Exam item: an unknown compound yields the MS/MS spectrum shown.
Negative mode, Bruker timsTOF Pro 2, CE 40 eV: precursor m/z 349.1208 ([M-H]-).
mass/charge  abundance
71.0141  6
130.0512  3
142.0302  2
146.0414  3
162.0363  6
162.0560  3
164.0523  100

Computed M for [M-H]-: 349.1208 + 1.0073 = 350.1281
Mass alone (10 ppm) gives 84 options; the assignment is C17H19FN2O5, error +0.8 ppm, RDBE 9.
Fragment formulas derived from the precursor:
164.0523 C9H7FNO-, loss of C8H11NO4
162.0363 C9H5FNO-, loss of C8H13NO4
146.0414 C9H5FN-, loss of C8H13NO5
71.0141 C3H3O2-, loss of C14H15FN2O3
Conclusion: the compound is O=C(O)C1COCCN1C(=O)CCN1C(=O)CCc2cc(F)ccc21, formula C17H19FN2O5.
